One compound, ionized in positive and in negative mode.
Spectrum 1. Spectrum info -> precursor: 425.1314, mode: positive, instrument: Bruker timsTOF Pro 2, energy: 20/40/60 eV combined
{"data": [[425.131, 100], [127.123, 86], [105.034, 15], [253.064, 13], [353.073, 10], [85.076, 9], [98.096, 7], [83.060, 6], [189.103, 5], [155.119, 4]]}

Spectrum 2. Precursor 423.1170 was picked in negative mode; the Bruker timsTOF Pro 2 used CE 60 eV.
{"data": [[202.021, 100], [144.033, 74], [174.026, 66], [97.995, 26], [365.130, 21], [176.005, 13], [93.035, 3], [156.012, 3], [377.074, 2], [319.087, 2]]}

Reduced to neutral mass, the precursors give 424.1241 from 425.1314 as [M+H]+, 424.1243 from 423.1170 as [M-H]-.
Molecular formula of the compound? C18H24N4O4S2
Label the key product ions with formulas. from the [M-H]- precursor, 156.012 C6H6NO2S-; 97.995 C3H2N2S-
Structure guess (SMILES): CCC(CO)N1CCN(S(=O)(=O)c2ccc(C(=O)Nc3nccs3)cc2)CC1
